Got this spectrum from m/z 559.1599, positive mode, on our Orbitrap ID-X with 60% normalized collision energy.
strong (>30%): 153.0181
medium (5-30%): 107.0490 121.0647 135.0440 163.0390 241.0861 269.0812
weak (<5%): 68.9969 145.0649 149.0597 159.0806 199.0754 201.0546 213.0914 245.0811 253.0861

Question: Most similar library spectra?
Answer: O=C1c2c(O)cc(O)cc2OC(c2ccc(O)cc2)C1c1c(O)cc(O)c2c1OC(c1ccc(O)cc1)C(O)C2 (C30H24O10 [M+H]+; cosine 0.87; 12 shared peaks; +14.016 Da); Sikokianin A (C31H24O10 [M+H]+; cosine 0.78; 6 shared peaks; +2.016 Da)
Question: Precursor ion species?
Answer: [M+H]+
Question: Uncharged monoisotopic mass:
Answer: 558.1526
Question: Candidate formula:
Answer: C31H26O10
Question: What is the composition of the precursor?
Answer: C31H27O10+
Question: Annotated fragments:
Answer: 269.0812 C16H13O4+, 241.0861 C15H13O3+, 163.0390 C9H7O3+, 153.0181 C7H5O4+, 149.0597 C9H9O2+, 135.0440 C8H7O2+, 121.0647 C8H9O+, 107.0490 C7H7O+
Question: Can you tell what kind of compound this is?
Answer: Isoflavonoids / Pyranoisoflavonoids
Question: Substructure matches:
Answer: ketone, phenol, alcohol, methoxy, benzene ring
Question: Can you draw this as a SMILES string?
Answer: COc1ccc(C2Oc3cc(O)cc(O)c3C(=O)C2c2c(O)cc3c(c2O)CC(O)C(c2ccc(O)cc2)O3)cc1
